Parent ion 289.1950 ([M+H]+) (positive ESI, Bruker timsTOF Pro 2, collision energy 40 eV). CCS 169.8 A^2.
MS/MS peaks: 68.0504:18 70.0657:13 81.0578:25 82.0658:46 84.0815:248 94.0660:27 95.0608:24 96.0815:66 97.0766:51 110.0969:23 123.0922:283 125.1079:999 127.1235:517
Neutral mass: 288.1871
Which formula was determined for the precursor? C14H29N2O2S+
What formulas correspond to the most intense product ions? 127.1235 C7H15N2+, 125.1079 C7H13N2+, 123.0922 C7H11N2+, 96.0815 C6H10N+, 84.0815 C5H10N+
m/z 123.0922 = C7H11N2+
Precursor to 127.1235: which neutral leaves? C7H14O2S
What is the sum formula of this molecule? C14H28N2O2S
Hydrogen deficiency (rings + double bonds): 2
Substructures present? tertiary amine, sulfonamide, piperazine, pyrrolidine
Report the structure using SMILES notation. CCCC(CCC)S(=O)(=O)N1CCN2CCCC2C1
